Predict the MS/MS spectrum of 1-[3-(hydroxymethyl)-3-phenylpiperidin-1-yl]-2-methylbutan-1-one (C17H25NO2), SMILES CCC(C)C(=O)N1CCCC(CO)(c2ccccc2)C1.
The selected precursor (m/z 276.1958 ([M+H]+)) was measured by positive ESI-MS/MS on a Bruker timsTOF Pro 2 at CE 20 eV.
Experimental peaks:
91.055; 22 C7H7+
174.128; 999 C12H16N+
192.139; 512 C12H18NO+
258.186; 218 C17H24NO+
276.197; 492 C17H26NO2+
Collision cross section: 164.1
